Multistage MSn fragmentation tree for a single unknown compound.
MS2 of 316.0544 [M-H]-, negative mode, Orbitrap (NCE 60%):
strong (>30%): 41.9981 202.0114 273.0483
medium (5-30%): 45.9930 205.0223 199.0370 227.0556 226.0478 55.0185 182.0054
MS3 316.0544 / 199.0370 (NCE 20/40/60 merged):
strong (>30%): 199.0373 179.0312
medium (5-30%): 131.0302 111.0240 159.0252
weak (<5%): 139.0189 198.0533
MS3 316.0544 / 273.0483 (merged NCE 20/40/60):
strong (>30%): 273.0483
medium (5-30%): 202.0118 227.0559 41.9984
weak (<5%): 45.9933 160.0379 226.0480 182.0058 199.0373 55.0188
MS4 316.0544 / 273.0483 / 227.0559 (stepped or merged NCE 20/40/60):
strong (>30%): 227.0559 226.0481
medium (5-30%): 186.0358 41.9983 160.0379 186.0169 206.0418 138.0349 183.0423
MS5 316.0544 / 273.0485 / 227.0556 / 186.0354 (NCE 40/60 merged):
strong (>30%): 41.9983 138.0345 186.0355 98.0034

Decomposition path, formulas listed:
C12H9F3N3O4-, minus CHNO gives C11H8F3N2O3-, minus NO2 gives C11H8F3NO-, minus F2H3 gives C11H5FNO-
Which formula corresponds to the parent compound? C12H10F3N3O4
Annotated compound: nilutamide
Give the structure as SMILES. CC1(C)NC(=O)N(c2ccc([N+](=O)[O-])c(C(F)(F)F)c2)C1=O
